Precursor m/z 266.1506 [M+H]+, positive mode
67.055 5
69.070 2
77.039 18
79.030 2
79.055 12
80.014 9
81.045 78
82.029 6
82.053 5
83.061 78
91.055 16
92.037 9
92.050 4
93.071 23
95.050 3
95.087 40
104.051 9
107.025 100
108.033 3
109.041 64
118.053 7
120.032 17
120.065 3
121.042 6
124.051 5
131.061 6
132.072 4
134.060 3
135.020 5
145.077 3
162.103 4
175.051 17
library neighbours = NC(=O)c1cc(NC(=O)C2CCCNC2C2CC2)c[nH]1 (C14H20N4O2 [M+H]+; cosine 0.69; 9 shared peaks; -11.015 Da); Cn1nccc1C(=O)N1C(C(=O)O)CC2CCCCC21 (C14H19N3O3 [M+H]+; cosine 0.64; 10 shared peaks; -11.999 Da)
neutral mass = 265.1426
formula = C13H19N3O3
fragments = 120.032 C6H4N2O+, 109.041 C5H5N2O+, 107.025 C5H3N2O+, 95.087 C7H11+, 93.071 C7H9+, 83.061 C4H7N2+, 81.045 C4H5N2+, 77.039 C6H5+
groups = amide
smiles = CCC1CC(C(=O)Nc2c[nH]c(C(N)=O)c2)CCO1
instrument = Bruker timsTOF Pro 2
collision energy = 60 eV
ccs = 166.3
